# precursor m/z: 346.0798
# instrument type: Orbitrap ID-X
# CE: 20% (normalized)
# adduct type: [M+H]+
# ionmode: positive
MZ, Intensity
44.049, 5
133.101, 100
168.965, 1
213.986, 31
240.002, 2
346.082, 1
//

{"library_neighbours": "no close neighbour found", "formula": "C18H20BrNO", "fragments": "213.986 C8H9BrNO+; 133.101 C10H13+; 44.049 C2H6N+", "groups": "amide, benzene ring, aryl bromide", "smiles": "Cc1ccc(C)c(C(C)NC(=O)Cc2ccc(Br)cc2)c1"}
